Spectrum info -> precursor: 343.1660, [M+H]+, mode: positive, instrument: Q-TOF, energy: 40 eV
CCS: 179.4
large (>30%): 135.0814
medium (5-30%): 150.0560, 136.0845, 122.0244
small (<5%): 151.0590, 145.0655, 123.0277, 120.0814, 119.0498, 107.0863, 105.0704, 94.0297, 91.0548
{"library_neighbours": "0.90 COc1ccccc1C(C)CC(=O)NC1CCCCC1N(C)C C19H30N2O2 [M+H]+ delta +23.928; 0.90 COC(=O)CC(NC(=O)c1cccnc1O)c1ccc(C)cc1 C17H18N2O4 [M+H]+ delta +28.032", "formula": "C19H22N2O4", "precursor_ion": "C19H23N2O4+", "fragments": "150.0560 C8H8NO2+; 135.0814 C9H11O+; 122.0244 C6H4NO2+; 91.0548 C7H7+", "diagnostic_ions": "91.0548 = benzyl/tropylium", "name": "methyl 3-[(2-ethoxypyridin-3-yl)formamido]-3-(4-methylphenyl)propanoate", "smiles": "C(=O)(NC(CC(=O)OC)c1ccc(C)cc1)c1cccnc1OCC"}
